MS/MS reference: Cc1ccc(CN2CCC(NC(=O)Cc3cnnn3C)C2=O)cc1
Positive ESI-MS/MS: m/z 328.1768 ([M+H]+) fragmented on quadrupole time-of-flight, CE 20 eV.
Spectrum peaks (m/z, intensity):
strong (>30%): 300.1717
medium (5-30%): 96.0450 [C5H6NO+] 105.0704 [C8H9+] 124.0509 [C5H6N3O+] 139.0871 [C7H11N2O+] 205.1341 [C12H17N2O+] 328.1777 [C17H22N5O2+]
weak (<5%): 196.1086
Ion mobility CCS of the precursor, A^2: 184.0
